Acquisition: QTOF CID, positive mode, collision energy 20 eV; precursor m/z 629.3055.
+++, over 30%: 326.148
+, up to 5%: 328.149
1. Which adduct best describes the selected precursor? [2M+Na]+
2. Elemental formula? C16H21N3O3
